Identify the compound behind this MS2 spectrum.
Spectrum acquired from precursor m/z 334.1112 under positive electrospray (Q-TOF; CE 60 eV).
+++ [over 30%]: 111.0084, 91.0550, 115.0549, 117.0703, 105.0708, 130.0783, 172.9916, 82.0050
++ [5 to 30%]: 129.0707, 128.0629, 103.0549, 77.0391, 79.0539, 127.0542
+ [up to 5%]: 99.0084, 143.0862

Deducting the [M+H]+ adduct from the precursor gives 334.1112 - 1.0073 = 333.1039 Da.
Formula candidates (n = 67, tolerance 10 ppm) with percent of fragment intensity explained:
C16H17FN3O2P -1.0 ppm, 100%
C17H19NO4S +1.3 ppm, 100%
C17H17ClFN3O -1.5 ppm, 100%
C12H14F3N5O3 -2.9 ppm, 100%
C13H18F2N3O3P -4.4 ppm, 100%
Tied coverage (C17H19NO4S / C12H14F3N5O3). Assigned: C17H19NO4S | +1.3 ppm | RDBE 9
With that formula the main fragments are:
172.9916 C6H5O4S+, loss of C11H15N
130.0783 C10H10+, loss of C7H10NO4S
129.0707 C10H9+, loss of C7H11NO4S
117.0703 C9H9+, loss of C8H11NO4S
115.0549 C9H7+, loss of C8H13NO4S
105.0708 C8H9+, loss of C9H11NO4S
91.0550 C7H7+, loss of C10H13NO4S; benzyl/tropylium
Spectrum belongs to 1-(5-methanesulfonylfuran-2-carbonyl)-2-methyl-3-phenylpyrrolidine (C17H19NO4S); structure given as CC1C(c2ccccc2)CCN1C(=O)c1ccc(S(C)(=O)=O)o1.
